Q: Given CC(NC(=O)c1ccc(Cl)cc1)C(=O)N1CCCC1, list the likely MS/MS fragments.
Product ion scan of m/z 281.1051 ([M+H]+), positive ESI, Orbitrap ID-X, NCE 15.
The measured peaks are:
	72.081	100
	138.995	4
	182.037	10
	210.032	11
